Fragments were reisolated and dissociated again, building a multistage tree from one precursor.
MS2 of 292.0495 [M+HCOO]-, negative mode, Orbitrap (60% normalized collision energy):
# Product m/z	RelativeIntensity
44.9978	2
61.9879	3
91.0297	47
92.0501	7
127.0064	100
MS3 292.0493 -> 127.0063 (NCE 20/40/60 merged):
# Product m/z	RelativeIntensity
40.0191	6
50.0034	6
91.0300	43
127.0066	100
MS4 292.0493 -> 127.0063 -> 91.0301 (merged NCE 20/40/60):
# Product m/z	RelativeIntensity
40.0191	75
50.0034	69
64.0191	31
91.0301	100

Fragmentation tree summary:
C13H11ClN3O3- -(C8H7NO3)-> C5H4ClN2- -(ClH)-> C5H3N2-
FORMULA: C12H10ClN3O
NAME: Forchlorfenuron
SMILES: O=C(Nc1ccccc1)Nc1ccnc(Cl)c1
